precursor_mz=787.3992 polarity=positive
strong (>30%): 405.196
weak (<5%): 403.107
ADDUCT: [2M+Na]+
FORMULA: C23H27FN2O2
PRECURSOR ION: C46H54F2N4NaO4+
INSTRUMENT: Bruker timsTOF Pro 2
COLLISION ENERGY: 20 eV
CCS: 276.6
